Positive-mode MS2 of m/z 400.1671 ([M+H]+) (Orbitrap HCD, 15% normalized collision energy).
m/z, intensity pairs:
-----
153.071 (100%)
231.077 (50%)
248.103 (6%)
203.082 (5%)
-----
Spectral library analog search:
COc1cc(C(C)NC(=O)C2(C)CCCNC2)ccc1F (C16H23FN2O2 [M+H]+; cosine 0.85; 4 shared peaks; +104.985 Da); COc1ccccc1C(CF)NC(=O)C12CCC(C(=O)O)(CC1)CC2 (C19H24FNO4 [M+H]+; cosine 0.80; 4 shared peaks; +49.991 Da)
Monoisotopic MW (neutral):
399.1594
Which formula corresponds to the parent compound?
C21H22FN3O4
Peak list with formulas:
248.103 C12H14N3O3+; 231.077 C12H11N2O3+; 153.071 C9H10FO+
Present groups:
amide, methoxy, benzene ring, pyrimidine, aryl fluoride
In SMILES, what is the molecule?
CCn1c(=O)c2ccccc2n(CC(=O)NC(C)c2cc(F)ccc2OC)c1=O
